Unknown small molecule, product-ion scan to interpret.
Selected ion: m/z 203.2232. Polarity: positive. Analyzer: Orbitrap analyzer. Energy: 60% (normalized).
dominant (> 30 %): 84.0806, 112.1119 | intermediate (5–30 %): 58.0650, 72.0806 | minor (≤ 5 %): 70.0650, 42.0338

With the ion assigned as [M+H]+, the free molecule has mass 203.2232 - 1.0073 = 202.2159.
No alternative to C10H26N4 lies within 5 ppm; its error is +0.9 ppm and RDBE is 0.
Annotated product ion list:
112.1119 C7H14N+, loss of C3H13N3
84.0806 C5H10N+, loss of C5H17N3
72.0806 C4H10N+, loss of C6H17N3
70.0650 C4H8N+, loss of C6H19N3
58.0650 C3H8N+, loss of C7H19N3
The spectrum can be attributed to spermine, C10H26N4, NCCCNCCCCNCCCN.
Biosynthetic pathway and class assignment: Alkaloids > Ornithine alkaloids > Polyamines
